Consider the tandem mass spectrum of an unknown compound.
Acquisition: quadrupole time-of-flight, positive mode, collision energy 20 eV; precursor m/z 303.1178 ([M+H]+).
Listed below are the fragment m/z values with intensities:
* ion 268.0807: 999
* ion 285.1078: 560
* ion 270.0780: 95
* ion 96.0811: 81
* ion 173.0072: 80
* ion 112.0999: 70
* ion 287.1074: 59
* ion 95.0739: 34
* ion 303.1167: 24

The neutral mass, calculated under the [M+H]+ assumption, is 303.1178 - 1.0073 = 302.1105 Da.
Mass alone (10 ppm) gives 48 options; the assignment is C13H19FN2O3S, error +1.6 ppm, RDBE 5.
Annotated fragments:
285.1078 C13H18FN2O2S+, loss of water (H2O)
268.0807 C13H15FNO2S+, loss of H5NO
173.0072 C7H6FO2S+, loss of C6H14N2O
112.0999 C6H12N2+, loss of C7H8FO3S
96.0811 C6H10N+, loss of C7H10FNO3S
Spectrum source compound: c1cc(F)cc(C)c1S(=O)(=O)N1CCC(O)(CN)CC1, C13H19FN2O3S.
